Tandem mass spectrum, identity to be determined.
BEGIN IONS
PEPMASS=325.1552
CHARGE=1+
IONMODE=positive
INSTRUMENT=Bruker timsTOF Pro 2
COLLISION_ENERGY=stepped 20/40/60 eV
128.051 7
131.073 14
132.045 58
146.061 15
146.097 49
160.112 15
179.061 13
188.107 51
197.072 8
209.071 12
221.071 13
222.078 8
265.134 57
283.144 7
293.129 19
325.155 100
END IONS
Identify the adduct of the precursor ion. [M+H]+. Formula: C19H20N2O3. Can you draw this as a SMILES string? n1cc(C(=O)N2CC(C(C)C)c3ccccc32)ccc1C(=O)OC. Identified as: methyl 5-[3-(propan-2-yl)-2,3-dihydro-1H-indole-1-carbonyl]pyridine-2-carboxylate.
